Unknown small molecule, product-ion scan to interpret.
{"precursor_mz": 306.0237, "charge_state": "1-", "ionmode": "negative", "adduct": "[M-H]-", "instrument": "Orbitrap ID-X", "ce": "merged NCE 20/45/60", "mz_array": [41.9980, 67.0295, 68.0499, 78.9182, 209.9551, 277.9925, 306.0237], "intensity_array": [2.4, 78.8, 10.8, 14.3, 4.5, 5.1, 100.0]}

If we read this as [M-H]-, the neutral should be 306.0237 + 1.0073 = 307.0310 Da.
Allowing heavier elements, C13H14BrN3O fits at -3.4 ppm (RDBE 8).
Identify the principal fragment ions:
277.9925 C11H9BrN3O-, loss of ethylene (C2H4)
209.9551 C8H5BrNO-, loss of C5H8N2
78.9182 Br-, loss of C13H13N3O; bromide
67.0295 C3H3N2-, loss of C10H10BrNO
The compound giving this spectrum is N-(4-bromo-3-methylphenyl)-1-ethyl-1H-pyrazole-5-carboxamide, C13H14BrN3O, SMILES CCn1nccc1C(=O)Nc1ccc(Br)c(C)c1.
